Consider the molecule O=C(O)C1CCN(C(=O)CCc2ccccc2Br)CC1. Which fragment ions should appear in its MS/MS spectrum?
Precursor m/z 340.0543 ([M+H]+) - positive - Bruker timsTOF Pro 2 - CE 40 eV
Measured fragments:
+++ [30-100%]: 84.082 [C5H10N+], 104.062 [C8H8+], 112.077 [C6H10NO+], 130.086 [C6H12NO2+], 182.981 [C8H8Br+]. ++ [5-30%]: 94.066 [C6H8N+], 103.055 [C8H7+], 128.071 [C6H10NO2+], 168.955, 168.963. + [0-5%]: 69.034 [C4H5O+], 69.070 [C5H9+].
